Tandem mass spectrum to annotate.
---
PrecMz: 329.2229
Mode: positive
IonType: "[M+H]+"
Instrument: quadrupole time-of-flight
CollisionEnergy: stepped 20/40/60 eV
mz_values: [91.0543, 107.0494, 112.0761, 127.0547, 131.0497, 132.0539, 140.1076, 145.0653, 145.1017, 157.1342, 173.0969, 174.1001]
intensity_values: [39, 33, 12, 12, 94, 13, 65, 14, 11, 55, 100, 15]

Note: [M+H]+ assumed; M = 329.2229 - 1.0073 = 328.2156 Da.
There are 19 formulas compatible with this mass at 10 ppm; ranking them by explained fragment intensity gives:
C20H28N2O2 +1.7 ppm, 94%
C11H30FN6O2P +1.3 ppm, 57%
C15H29ClN6 +4.3 ppm, 53%
The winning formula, C20H28N2O2, shows a +1.7 ppm deviation and RDBE 8.
Interpreting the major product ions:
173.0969 C12H13O+, loss of C8H16N2O
157.1342 C8H17N2O+, loss of C12H12O
145.0653 C10H9O+, loss of C10H20N2O
140.1076 C8H14NO+, loss of C12H15NO
131.0497 C9H7O+, loss of C11H22N2O
127.0547 C10H7+, loss of C10H22N2O2
112.0761 C6H10NO+, loss of C14H19NO
107.0494 C7H7O+, loss of C13H22N2O
91.0543 C7H7+, loss of C13H22N2O2; benzyl/tropylium
Substructure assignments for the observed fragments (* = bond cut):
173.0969 *C1CC2(CCC2)Oc2ccccc21
157.1342 *NCCCN1CCCCC1=O
145.0653 *c1ccccc1OC1(*)CCC1
140.1076 *CCCN1CCCCC1=O
Solution: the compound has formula C20H28N2O2 and SMILES O=C1CCCCN1CCCNC1CC2(CCC2)Oc2ccccc21.
